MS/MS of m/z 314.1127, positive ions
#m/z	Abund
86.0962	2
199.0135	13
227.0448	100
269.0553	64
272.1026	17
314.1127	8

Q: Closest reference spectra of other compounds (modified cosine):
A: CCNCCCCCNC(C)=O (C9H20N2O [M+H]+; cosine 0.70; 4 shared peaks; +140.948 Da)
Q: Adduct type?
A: [M+H]+
Q: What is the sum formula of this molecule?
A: C14H17F2N3OS
Q: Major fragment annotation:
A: 272.1026 C12H16F2N3S+, 269.0553 C12H11F2N2OS+, 227.0448 C10H9F2N2S+, 199.0135 C8H5F2N2S+
Q: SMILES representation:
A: CC(=O)N(CCCN(C)C)c1nc2c(F)cc(F)cc2s1
Q: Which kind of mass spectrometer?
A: Orbitrap ID-X
Q: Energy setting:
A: NCE 30
